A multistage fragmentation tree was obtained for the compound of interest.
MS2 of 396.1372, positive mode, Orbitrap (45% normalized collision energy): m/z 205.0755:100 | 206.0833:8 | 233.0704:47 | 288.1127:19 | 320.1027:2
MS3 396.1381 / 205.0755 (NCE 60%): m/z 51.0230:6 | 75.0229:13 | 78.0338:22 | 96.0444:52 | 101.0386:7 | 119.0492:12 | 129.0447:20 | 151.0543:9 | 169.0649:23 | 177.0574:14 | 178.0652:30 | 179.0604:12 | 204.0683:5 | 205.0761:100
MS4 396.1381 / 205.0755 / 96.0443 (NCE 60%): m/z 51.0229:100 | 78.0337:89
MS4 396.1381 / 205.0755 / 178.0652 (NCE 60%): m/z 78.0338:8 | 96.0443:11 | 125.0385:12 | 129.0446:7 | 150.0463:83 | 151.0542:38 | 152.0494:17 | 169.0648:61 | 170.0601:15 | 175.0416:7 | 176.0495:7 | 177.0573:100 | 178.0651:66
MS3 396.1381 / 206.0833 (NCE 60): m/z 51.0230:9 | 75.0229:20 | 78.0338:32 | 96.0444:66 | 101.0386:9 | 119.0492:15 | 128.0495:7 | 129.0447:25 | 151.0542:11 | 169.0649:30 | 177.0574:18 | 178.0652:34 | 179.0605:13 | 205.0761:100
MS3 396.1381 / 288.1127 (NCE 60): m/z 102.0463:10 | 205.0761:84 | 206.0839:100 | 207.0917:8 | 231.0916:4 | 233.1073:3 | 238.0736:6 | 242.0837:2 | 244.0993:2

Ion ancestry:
C21H22N3O3S+, minus C7H13NO3S gives C14H9N2+, minus CHN gives C13H8N+
C21H22N3O3S+, minus C3H8O2S gives C18H14N3O+
1. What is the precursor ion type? [M+H]+
2. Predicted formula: C21H21N3O3S
3. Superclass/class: Organic acids and derivatives > Carboxylic acids and derivatives > Amino acids, peptides, and analogues
4. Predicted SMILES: COC(=O)C(CCSC)NC(=O)c1cc(-c2ccccn2)nc2ccccc12
